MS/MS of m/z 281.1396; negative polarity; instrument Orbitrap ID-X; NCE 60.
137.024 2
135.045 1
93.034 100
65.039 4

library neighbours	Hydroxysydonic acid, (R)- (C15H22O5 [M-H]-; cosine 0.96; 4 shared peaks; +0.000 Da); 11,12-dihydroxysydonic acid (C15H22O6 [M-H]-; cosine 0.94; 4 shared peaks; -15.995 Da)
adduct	[M-H]-
formula	C15H22O5
rdbe	5
np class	Terpenoids > Sesquiterpenoids
name	12-Hydroxysydonic acid
smiles	CC(CO)CCCC(C)(O)c1ccc(C(=O)O)cc1O
